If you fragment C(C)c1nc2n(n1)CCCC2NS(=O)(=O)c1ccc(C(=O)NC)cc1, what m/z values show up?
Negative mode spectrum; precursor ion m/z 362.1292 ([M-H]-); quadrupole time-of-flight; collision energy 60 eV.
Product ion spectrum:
Tall: m/z 81.0340,96.0566
Medium: m/z 92.0501,93.0346,134.0611
Short: m/z 77.9660,141.0007,149.0718,150.0553
